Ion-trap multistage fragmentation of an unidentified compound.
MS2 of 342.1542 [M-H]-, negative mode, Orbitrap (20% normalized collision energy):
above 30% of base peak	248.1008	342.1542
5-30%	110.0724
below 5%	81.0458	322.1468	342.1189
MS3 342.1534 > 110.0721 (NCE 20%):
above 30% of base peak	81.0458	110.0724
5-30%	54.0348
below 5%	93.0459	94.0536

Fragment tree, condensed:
C18H18F2N5- -(C13H10F2N2)-> C5H8N3-
formula	C18H19F2N5
smiles	Cc1cn[nH]c1CNC1CCc2nc(-c3ccc(F)cc3F)cn2C1
